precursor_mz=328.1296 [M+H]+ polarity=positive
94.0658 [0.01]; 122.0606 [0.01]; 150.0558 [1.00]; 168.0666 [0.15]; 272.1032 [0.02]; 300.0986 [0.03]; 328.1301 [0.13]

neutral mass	327.1219
formula	C17H17N3O4
fragments	300.0986 C15H14N3O4+
neutral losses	C2H4 (ethylene) to 300.0986
smiles	COc1ccc(-c2noc(-c3coc(C4CCC4)n3)n2)cc1OC
instrument	Bruker timsTOF Pro 2
collision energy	20 eV
ccs	182.8
